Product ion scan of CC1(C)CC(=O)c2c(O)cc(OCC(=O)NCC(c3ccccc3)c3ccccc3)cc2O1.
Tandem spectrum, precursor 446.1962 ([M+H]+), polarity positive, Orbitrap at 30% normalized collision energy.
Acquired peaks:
446.1961 | 9 <C27H28NO5+>
390.1335 | 4 <C23H20NO5+>
266.1024 | 12 <C13H16NO5+>
249.0758 | 12 <C13H13O5+>
221.0810 | 22 <C12H13O4+>
210.1276 | 2 <C15H16N+>
209.0810 | 10 <C11H13O4+>
181.1011 | 100 <C14H13+>
167.0855 | 3 <C13H11+>
166.0776 | 4 <C13H10+>
132.0806 | 2 <C9H10N+>
120.0806 | 8 <C8H10N+>
103.0540 | 2 <C8H7+>
